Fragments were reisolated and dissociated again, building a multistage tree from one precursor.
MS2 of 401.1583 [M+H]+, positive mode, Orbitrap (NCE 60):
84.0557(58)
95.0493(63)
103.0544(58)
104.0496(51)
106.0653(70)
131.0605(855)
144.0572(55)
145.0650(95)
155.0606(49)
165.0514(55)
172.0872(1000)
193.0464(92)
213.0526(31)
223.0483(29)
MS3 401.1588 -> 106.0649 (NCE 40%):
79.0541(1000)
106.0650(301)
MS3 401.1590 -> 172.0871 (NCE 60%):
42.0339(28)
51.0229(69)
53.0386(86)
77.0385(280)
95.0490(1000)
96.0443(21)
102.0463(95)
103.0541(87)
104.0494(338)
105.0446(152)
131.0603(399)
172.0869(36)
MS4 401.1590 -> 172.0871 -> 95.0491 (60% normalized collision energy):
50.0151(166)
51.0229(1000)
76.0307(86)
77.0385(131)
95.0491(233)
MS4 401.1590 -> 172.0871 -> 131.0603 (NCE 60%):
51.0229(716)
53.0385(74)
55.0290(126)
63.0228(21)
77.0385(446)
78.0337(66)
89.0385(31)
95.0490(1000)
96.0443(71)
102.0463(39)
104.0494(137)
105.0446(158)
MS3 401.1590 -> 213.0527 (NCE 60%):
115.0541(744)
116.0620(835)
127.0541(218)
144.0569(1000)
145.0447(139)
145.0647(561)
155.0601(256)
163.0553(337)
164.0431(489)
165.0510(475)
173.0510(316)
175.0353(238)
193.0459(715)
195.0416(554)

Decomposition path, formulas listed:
C21H20F3N4O+ -(C14H12F3N3O)-> C7H8N+
C21H20F3N4O+ -(C11H10F3NO)-> C10H10N3+ -(C2H3N)-> C8H7N2+
C21H20F3N4O+ -(C10H12N4)-> C11H8F3O+
FORMULA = C21H19F3N4O
SMILES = Cc1nc(C(NC(=O)C2CC2c2ccc(C(F)(F)F)cc2)c2ccccc2)n[nH]1
